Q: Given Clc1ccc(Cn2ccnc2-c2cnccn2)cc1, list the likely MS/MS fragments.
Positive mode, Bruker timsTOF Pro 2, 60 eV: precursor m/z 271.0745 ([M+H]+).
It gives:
125.0158/100%[C7H6Cl+] 89.0393/47%[C7H5+] 99.0001/30% 72.9849/4%
Ion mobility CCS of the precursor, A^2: 159.7
